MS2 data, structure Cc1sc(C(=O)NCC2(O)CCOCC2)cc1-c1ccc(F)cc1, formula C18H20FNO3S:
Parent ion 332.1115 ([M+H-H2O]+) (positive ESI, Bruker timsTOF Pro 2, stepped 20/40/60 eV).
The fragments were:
High [> 30 %]: 147.061, 219.028, 219.036
Mid [5–30 %]: 190.027, 191.029, 217.106
Low [≤ 5 %]: 176.144
